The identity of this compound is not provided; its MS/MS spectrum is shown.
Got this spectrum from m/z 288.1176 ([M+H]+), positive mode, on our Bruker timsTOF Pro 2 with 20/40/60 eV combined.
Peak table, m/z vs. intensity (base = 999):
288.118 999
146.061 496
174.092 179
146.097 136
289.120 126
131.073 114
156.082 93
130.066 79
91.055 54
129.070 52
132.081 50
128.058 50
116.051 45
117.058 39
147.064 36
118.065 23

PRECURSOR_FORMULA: C15H18N3OS+. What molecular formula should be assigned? C15H17N3OS. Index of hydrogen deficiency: 9. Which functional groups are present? amide, benzene ring. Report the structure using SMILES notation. C1Cc2cc(C)ccc2N(C(=O)c2snnc2CC)C1.
